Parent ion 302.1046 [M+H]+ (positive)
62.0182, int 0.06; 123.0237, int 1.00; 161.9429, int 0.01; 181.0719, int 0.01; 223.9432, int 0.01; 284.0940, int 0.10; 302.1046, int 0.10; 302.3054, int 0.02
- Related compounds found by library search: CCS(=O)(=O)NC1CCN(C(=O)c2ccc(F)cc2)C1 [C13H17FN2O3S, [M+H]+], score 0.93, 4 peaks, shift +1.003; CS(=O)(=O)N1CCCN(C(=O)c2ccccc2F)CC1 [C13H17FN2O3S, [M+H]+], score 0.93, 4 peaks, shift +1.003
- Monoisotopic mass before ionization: 301.0975
- Molecular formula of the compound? C14H12FN5O2
- Assign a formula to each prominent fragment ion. 284.0940 C14H11FN5O+; 123.0237 C7H4FO+
- Proposed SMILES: Cc1nc2nc(NC(=O)c3ccccc3F)[nH]n2c(=O)c1C
- Instrument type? Orbitrap ID-X
- Which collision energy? 30% (normalized)
